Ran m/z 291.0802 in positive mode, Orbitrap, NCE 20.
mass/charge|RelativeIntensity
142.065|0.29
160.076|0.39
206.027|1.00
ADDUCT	[M+H]+
CANDIDATE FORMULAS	C7H20ClN4O2PS (-1.3 ppm), C14H14N2O3S (+1.4 ppm), C11H15FN2O4S (-2.5 ppm), C11H18ClF3OS (+3.5 ppm), C12H19O4PS (-4.3 ppm); 29 CHNOPSFCl formulas within 5 ppm
FORMULA	C14H14N2O3S
FRAGMENTS	206.027 C10H8NO2S+; 142.065 C10H8N+
RDBE	9
SMILES	O=C(NS(=O)(=O)Cc1cccc2cccnc12)C1CC1
